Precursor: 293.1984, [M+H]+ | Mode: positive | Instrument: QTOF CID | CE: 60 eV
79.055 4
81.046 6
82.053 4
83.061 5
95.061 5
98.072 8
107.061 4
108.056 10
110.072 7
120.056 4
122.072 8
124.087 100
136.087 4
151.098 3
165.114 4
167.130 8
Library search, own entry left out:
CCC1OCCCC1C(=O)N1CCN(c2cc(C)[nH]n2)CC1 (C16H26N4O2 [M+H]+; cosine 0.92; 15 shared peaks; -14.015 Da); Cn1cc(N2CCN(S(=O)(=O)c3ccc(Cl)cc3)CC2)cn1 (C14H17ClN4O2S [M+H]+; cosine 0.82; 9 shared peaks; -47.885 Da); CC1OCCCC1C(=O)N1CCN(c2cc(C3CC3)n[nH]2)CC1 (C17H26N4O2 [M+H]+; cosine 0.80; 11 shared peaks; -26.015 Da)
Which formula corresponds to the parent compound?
C15H24N4O2
Determine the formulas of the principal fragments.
167.130 C8H15N4+, 124.087 C6H10N3+, 122.072 C6H8N3+, 110.072 C5H8N3+, 108.056 C5H6N3+, 98.072 C4H8N3+, 83.061 C4H7N2+, 81.046 C4H5N2+
What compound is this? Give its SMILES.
Cc1cc(N2CCN(C(=O)C3CCCOC3C)CC2)n[nH]1
